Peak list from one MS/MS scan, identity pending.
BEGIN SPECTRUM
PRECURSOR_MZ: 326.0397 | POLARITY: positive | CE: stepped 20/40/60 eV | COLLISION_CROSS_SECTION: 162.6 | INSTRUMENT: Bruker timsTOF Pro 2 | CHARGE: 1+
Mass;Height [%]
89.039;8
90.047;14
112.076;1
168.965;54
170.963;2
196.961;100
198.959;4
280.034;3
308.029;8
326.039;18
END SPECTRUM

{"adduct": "[M+H]+", "formula": "C14H16BrNO3", "smiles": "Cc1ccc(Br)cc1C(=O)N1CCCC(C(=O)O)C1"}
